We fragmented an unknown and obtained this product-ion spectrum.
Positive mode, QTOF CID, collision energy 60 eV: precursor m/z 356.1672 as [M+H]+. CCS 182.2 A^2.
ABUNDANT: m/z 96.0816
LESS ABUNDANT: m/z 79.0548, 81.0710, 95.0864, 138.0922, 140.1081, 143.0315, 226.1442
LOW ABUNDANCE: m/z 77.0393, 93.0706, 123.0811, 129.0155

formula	C18H23F2NO4
smiles	c1c(F)ccc(OCCCC(=O)N2CCCC(CCC(=O)O)C2)c1F
